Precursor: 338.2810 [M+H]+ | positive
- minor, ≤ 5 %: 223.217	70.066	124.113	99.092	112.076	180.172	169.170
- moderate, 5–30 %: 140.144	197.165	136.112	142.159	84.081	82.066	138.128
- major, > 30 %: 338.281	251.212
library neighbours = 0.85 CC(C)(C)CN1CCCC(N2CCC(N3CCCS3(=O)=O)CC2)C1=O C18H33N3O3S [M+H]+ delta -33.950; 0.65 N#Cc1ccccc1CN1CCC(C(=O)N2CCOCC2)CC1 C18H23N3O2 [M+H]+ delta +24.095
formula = C19H35N3O2
precursor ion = C19H36N3O2+
fragments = 251.212 C15H27N2O+, 197.165 C11H21N2O+, 140.144 C9H18N+
groups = lactam; tertiary amine; piperidine; morpholine
smiles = CC(C)(C)CN1CCCC(N2CCC(N3CCOCC3)CC2)C1=O
instrument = Bruker timsTOF Pro 2
collision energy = stepped 20/40/60 eV
ccs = 179.6
